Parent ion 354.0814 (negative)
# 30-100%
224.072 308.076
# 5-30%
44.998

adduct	[M+HCOO]-
neutral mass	309.0835
formula	C15H16FNO3S
smiles	COc1ccc(C(=O)NCC(C)(O)c2cccs2)cc1F
instrument	Orbitrap ID-X
collision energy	NCE 20%
